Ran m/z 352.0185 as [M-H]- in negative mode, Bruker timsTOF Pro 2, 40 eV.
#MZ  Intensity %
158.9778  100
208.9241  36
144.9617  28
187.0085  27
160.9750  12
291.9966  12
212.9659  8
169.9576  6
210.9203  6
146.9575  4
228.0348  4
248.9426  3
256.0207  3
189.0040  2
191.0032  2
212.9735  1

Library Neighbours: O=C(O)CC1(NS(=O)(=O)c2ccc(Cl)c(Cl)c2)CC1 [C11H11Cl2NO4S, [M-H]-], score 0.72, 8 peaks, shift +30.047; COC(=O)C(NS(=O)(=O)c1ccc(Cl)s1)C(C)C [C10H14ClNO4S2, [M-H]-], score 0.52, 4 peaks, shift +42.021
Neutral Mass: 353.0255
Formula: C13H17Cl2NO4S
Fragments: 291.9966 C11H12Cl2NO2S-; 212.9659 C8H4ClNO2S-; 208.9241 C6H3Cl2O2S-; 144.9617 C6H3Cl2-
Name: methyl 2-(3,5-dichlorobenzenesulfonamido)-2-methylpentanoate
Smiles: CCCC(C)(NS(=O)(=O)c1cc(Cl)cc(Cl)c1)C(=O)OC
